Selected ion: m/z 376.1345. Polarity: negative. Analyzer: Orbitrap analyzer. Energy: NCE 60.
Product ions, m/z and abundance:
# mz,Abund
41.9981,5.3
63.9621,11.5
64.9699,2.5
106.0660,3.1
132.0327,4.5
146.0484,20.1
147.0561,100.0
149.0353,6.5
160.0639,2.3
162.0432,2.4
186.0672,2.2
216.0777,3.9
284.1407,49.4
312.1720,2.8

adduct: [M-H]-
formula: C18H23N3O4S
groups: amide; sulfone; benzene ring; imidazole
name: 4-(3-methyl-2-oxo-2,3-dihydro-1H-1,3-benzodiazole-5-carbonyl)-1lambda6-thia-4-azaspiro[5.5]undecane-1,1-dione
smiles: Cn1c(=O)[nH]c2ccc(C(=O)N3CCS(=O)(=O)C4(CCCCC4)C3)cc21
